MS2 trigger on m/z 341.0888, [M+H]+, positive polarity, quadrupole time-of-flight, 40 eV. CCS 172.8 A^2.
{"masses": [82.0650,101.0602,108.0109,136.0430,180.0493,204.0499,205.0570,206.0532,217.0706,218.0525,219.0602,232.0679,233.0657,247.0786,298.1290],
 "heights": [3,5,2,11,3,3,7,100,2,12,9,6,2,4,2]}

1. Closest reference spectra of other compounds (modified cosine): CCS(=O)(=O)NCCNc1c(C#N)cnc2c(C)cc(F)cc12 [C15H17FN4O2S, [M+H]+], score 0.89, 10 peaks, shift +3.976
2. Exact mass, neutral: 340.0806
3. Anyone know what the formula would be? C14H14F2N4O2S
4. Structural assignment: CCS(=O)(=O)NCCNc1c(C#N)cnc2c(F)cc(F)cc12
5. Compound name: N-{2-[(3-cyano-6,8-difluoroquinolin-4-yl)amino]ethyl}ethane-1-sulfonamide
